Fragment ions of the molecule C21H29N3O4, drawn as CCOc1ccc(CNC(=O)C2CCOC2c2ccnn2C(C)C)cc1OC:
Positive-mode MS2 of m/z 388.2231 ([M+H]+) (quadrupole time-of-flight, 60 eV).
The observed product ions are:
above 30% of base peak: 137.0600 [C8H9O2+]
5-30%: 122.0365; 121.0762 [C7H9N2+]; 94.0413
Collision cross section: 186.9
